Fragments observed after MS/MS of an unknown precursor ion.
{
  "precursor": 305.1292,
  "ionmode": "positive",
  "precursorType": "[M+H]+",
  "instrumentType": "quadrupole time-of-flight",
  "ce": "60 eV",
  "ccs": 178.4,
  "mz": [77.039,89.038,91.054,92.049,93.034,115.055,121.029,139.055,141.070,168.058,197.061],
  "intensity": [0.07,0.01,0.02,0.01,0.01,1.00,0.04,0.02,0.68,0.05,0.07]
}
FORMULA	C19H16N2O2
SMILES	O=C(NCc1ccccn1)c1ccc(Oc2ccccc2)cc1
NAME	4-PHENOXY-N-(PYRIDIN-2-YLMETHYL)BENZAMIDE
